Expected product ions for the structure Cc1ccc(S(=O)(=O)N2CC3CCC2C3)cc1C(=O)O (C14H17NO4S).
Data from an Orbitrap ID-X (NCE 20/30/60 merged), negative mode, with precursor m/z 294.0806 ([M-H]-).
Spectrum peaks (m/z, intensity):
           Ion m/z  RelativeIntensity
            63.962                 64
            64.970                 30
           160.043                100
           250.090                 82
           294.080                 54
